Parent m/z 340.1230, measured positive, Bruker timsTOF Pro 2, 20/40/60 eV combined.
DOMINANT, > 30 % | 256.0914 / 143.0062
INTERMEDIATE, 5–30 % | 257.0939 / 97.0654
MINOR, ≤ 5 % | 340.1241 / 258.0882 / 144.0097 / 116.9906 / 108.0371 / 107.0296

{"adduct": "[M+H]+", "formula": "C16H19ClFN3O2", "smiles": "Cc1noc(C(NCc2c(F)cccc2Cl)C2CCOCC2)n1"}
